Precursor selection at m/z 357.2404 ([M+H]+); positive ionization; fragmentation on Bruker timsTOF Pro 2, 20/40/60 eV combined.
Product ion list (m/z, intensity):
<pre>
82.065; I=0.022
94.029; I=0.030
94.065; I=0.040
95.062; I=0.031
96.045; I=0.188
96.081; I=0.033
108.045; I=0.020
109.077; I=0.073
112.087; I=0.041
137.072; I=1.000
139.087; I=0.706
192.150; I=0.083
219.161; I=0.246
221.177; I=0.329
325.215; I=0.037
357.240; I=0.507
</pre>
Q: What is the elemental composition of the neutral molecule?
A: C19H28N6O
Q: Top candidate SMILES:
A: n1c(OC)ncc(CN2CC(c3nc(C(C)C)n[nH]3)C(C3CC3)C2)c1C
